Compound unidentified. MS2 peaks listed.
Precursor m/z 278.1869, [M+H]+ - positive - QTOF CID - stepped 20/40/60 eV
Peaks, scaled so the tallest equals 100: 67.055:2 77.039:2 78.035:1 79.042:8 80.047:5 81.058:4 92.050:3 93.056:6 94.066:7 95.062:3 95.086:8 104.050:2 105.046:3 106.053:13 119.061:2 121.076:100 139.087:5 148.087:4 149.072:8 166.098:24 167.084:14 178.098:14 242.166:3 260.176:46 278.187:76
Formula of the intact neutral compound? C15H23N3O2. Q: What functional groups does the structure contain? amide; alcohol; pyridine. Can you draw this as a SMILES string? C1(CNC(=O)c2cc(N(C)C)ccn2)CCCCC1O.
